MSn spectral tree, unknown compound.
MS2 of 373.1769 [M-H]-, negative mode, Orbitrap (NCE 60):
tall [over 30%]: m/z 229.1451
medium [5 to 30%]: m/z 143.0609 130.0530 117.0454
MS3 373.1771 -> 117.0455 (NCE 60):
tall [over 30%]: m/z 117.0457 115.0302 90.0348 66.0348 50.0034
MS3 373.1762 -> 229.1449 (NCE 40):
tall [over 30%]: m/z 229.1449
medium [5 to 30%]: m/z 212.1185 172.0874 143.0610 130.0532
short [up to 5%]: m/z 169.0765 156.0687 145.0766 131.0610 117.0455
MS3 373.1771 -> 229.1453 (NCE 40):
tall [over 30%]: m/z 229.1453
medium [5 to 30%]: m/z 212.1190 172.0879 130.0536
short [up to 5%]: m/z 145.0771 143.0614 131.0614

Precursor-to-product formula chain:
C21H21N6O- -(C14H16N4O)-> C7H5N2-
C21H21N6O- -(C8H4N2O)-> C13H17N4-
C21H21N6O- -(C8H4N2O)-> C13H17N4-
1. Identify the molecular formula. C21H22N6O
2. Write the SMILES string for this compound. CN1CCC(NC(=O)Nc2ccc(C#N)cc2)CC1c1nc2ccccc2[nH]1
3. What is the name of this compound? Glasdegib
